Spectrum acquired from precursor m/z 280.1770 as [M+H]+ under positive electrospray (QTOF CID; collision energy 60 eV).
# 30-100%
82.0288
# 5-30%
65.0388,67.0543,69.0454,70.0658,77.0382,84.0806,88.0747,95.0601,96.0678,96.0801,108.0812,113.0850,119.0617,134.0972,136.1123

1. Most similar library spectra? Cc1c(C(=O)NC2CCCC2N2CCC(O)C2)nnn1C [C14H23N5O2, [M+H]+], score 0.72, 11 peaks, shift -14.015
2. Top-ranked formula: C13H21N5O2
3. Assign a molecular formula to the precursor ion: C13H22N5O2+
4. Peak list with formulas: 108.0812 C7H10N+, 96.0801 C6H10N+, 82.0288 C4H4NO+, 70.0658 C4H8N+, 67.0543 C5H7+
5. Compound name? N-[(1R,2S)-2-(3-hydroxypyrrolidin-1-yl)cyclopentyl]-1-methyl-1H-1,2,3-triazole-5-carboxamide
6. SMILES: Cn1nncc1C(=O)NC1CCCC1N1CCC(O)C1
